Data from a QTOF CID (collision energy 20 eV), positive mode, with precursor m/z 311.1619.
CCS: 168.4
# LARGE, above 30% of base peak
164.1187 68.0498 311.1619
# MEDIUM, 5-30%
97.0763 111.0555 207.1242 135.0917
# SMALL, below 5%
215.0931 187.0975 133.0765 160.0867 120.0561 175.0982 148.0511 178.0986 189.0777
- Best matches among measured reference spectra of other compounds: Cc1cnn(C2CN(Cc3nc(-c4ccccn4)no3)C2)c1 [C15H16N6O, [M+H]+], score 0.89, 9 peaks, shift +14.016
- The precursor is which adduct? [M+H]+
- Formula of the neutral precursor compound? C16H18N6O
- Product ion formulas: 164.1187 C9H14N3+; 97.0763 C5H9N2+; 68.0498 C4H6N+
- Assigned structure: Cc1cc(C)n(C2CN(Cc3nc(-c4ccccn4)no3)C2)n1
